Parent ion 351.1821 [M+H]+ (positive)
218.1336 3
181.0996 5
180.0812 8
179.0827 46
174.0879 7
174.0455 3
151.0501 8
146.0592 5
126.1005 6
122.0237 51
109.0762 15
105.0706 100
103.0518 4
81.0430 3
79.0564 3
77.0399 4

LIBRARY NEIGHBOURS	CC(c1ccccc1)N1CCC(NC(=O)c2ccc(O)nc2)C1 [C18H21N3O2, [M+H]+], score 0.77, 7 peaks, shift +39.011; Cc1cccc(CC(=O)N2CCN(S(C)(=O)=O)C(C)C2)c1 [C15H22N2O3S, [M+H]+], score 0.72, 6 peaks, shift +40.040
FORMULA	C20H22N4O2
FRAGMENTS	179.0827 C9H11N2O2+, 122.0237 C6H4NO2+, 105.0706 C8H9+
GROUPS	amide; benzene ring; pyridine; pyrazole
SMILES	CC(Oc1ccc(C(=O)NCCCn2cccn2)cn1)c1ccccc1
INSTRUMENT	Bruker timsTOF Pro 2
COLLISION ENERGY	40 eV
CCS	187.1
